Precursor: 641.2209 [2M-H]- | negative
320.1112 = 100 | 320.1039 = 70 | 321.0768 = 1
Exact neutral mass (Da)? 321.1147
Which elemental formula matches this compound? C15H19N3O3S
Instrument: Bruker timsTOF Pro 2
Which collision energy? 20 eV
CCS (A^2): 238.3
